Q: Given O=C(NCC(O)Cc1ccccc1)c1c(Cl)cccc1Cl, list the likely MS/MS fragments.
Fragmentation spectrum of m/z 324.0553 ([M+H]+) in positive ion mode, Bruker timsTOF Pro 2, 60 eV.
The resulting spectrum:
above 30% of base peak: [91.0547, 108.9845, 115.0549, 117.0706, 144.9612, 172.9563]
5-30%: [74.0149]
CCS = 170.1
